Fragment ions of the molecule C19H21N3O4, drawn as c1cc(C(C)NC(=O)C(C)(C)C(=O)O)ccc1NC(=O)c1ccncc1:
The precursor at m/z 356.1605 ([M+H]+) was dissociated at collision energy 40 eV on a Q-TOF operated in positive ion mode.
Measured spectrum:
- high, over 30%: 106.030,121.066,225.103
- mid, 5 to 30%: 78.034
- low, up to 5%: 93.071,103.055,105.046,120.082,199.088
